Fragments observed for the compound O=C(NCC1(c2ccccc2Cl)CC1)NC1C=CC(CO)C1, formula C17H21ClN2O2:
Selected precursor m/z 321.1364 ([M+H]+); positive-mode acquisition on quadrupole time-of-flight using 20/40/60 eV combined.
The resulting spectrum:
77.0396(15) [C6H5+],79.0552(22) [C6H7+],125.0160(34) [C7H6Cl+],129.0704(12) [C10H9+],130.0779(17) [C10H10+],165.0473(11) [C10H10Cl+]
182.0739(100) [C10H13ClN+],225.0797(90) [C11H14ClN2O+]
CCS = 170.7
